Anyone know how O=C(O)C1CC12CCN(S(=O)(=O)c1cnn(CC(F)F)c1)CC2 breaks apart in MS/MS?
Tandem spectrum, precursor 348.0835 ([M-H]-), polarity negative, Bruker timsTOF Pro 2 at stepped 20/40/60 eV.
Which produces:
91.029:91 111.036:114 131.042:115 239.050:96 257.077:53 308.071:101 328.077:999 348.083:977
